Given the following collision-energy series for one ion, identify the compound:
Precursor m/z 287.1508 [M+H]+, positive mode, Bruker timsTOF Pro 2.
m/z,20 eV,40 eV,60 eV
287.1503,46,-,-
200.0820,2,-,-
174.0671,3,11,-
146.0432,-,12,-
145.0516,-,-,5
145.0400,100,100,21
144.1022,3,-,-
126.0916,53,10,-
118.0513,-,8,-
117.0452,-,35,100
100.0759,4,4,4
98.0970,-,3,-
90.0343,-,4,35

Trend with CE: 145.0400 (C8H5N2O+) dominant early, 117.0452 (C7H5N2+) dominant late.
{"formula": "C15H18N4O2", "name": "5-[3-(morpholin-4-yl)azetidine-1-carbonyl]-1H-1,3-benzodiazole", "smiles": "O=C(c1ccc2[nH]cnc2c1)N1CC(N2CCOCC2)C1"}
